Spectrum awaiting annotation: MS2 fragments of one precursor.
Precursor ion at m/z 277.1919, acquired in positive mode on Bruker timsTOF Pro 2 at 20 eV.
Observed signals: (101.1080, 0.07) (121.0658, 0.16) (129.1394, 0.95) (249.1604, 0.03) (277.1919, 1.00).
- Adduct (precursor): [M+H]+
- So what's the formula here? C16H24N2O2
- What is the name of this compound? 2-(2-methoxyphenyl)-N-propyl-N-(pyrrolidin-3-yl)acetamide
- Compound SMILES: CCCN(C(=O)Cc1ccccc1OC)C1CCNC1
